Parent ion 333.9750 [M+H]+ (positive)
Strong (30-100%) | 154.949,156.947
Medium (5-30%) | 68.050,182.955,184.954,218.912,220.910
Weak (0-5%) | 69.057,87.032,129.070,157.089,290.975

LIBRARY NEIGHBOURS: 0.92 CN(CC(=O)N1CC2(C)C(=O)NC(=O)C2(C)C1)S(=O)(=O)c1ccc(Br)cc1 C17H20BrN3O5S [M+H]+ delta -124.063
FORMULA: C11H12BrNO4S
FRAGMENTS: 218.912 C6H4BrO2S+, 154.949 C6H4Br+, 68.050 C4H6N+
GROUPS: carboxylic acid, sulfonamide, benzene ring, pyrrolidine, aryl bromide
SMILES: C(=O)(O)C1CCN(S(=O)(=O)c2ccc(Br)cc2)C1
INSTRUMENT: Bruker timsTOF Pro 2
COLLISION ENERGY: 40 eV
CCS: 160.6
